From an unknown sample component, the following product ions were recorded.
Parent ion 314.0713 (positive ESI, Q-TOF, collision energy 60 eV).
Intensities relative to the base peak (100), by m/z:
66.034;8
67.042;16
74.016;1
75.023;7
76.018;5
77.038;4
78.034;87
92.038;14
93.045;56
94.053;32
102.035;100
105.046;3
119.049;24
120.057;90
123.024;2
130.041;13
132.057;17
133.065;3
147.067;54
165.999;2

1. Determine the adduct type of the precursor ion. [M+H]+
2. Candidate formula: C14H11N5O2S
3. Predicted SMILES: S(=O)(=O)(NCc1nnc2ccccn12)c1ccc(C#N)cc1
4. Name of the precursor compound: 4-cyano-N-({[1,2,4]triazolo[4,3-a]pyridin-3-yl}methyl)benzene-1-sulfonamide
